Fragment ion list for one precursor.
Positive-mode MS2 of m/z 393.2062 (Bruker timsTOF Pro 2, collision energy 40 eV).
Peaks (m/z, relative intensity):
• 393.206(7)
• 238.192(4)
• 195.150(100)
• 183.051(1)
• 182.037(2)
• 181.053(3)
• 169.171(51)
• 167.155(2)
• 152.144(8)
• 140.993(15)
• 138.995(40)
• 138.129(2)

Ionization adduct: [M+H]+. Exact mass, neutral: 392.1979. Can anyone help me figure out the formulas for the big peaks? 195.150 C11H19N2O+, 169.171 C10H21N2+, 138.995 C7H4ClO+. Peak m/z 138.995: C7H4ClO+. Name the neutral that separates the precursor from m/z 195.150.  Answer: C9H11ClN2O. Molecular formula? C20H29ClN4O2. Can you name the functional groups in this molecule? amide; tertiary amine; urea; benzene ring; piperidine; pyrrolidine; aryl chloride. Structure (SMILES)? C1CN(C)CCC1C1CCN(C(=O)NCCNC(=O)c2ccc(Cl)cc2)C1.
